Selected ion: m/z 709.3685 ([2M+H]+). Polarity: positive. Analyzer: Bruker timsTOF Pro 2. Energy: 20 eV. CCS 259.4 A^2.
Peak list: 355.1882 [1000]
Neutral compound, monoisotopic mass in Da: 354.1804. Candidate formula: C18H22N6O2. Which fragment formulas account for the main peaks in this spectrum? 355.1882 C18H23N6O2+.
